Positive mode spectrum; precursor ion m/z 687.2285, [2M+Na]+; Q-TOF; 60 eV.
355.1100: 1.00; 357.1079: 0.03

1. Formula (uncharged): C17H20N2O3S
